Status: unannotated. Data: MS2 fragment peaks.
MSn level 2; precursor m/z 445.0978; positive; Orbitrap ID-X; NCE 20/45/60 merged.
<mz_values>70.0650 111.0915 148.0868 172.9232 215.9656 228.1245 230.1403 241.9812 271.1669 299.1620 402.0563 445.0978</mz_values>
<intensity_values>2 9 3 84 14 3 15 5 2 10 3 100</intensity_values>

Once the [M+H]+ adduct is accounted for, M = 445.0978 - 1.0073 = 444.0905 Da.
Allowing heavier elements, C19H21BrN6O2 fits at -0.9 ppm (RDBE 12).
Explaining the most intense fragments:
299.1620 C15H19N6O+, loss of C4H3BrO
230.1403 C12H16N5+, loss of C7H6BrNO2
215.9656 C7H7BrNO2+, loss of C12H15N5
172.9232 C5H2BrO2+, loss of C14H20N6
111.0915 C6H11N2+, loss of C13H11BrN4O2
Annotation: Cc1nn(-c2ccc(N3CCN(C(=O)c4ccc(Br)o4)CC3)nn2)c(C)c1C, C19H21BrN6O2
